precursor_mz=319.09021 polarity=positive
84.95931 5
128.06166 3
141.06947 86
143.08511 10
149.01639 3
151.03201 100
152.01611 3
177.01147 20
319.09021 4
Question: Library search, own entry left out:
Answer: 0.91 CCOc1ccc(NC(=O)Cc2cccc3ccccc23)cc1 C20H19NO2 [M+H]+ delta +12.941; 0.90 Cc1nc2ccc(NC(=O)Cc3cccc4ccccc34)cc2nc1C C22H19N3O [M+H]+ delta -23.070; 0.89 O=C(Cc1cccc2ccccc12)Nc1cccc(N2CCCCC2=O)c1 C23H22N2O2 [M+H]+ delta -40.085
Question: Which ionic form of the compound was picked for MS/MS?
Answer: [M+H]+
Question: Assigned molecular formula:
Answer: C19H14N2OS
Question: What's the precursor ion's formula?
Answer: C19H15N2OS+
Question: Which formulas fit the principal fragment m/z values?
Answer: 177.01147 C8H5N2OS+, 151.03201 C7H7N2S+, 141.06947 C11H9+
Question: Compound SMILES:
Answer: c1cc(CC(=O)Nc2ccc3scnc3c2)c2ccccc2c1
Question: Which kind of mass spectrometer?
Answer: Orbitrap ID-X
Question: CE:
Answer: NCE 45
